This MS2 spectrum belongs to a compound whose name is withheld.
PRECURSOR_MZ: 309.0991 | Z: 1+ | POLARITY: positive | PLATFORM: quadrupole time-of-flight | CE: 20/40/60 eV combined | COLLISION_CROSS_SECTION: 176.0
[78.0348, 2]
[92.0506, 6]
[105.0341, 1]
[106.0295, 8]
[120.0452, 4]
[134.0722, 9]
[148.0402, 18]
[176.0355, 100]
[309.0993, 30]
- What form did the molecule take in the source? [M+H]+
- Anyone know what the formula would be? C16H12N4O3
- Propose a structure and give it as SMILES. c1cccc2nc(NC(=O)c3ccc4c(c3)OCC(=O)N4)[nH]c12
- What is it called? N-(1H-1,3-benzodiazol-2-yl)-3-oxo-3,4-dihydro-2H-1,4-benzoxazine-7-carboxamide
